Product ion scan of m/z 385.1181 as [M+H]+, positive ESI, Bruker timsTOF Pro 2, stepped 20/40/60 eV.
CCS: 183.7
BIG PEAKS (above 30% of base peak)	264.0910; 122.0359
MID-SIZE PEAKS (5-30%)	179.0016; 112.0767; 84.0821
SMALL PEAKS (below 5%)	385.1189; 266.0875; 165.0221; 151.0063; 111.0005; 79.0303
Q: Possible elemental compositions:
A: C11H16F4N8OS (+1.1 ppm), C18H17ClN6O2 (+1.7 ppm), C24H12N6 (-4.0 ppm); 158 CHNOPSFCl formulas within 10 ppm
Q: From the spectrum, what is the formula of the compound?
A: C18H17ClN6O2
Q: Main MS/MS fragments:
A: 264.0910 C13H15ClN3O+; 179.0016 C8H4ClN2O+; 112.0767 C6H10NO+; 84.0821 C5H10N+
Q: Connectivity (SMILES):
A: O=C(Nc1cccnn1)N1CCCC(c2nc(-c3ccc(Cl)cc3)no2)C1
